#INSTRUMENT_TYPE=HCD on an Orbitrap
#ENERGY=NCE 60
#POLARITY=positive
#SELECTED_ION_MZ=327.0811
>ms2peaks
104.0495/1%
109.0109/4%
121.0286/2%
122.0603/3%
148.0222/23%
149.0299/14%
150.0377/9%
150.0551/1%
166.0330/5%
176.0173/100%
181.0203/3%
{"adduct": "[M+H]+", "formula": "C17H14N2O3S", "smiles": "COC(=O)c1ccc(NC(=O)c2ccc3nc(C)sc3c2)cc1"}
